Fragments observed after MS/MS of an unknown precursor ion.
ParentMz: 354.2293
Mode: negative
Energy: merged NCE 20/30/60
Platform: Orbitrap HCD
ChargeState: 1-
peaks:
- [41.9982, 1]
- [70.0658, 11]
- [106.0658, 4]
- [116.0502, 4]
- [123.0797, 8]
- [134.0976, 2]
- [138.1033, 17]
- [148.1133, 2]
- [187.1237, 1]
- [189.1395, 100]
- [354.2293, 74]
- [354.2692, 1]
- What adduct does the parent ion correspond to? [M-H]-
- What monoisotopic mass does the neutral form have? 355.2372
- Annotated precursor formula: C20H28N5O-
- Propose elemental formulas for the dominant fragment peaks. 189.1395 C12H17N2-; 138.1033 C7H12N3-; 70.0658 C4H8N-
- Best-fit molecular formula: C20H29N5O
- In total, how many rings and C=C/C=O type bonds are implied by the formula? 9
- Report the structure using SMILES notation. CCCc1cc(NC(=O)N2Cc3ccccc3N(C)CC2CC)n(C)n1
